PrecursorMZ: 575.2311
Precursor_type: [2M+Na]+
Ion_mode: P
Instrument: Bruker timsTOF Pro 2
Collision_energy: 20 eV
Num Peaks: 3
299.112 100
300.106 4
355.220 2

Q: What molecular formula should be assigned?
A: C13H16N4O3
Q: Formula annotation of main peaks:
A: 299.112 C13H16N4NaO3+
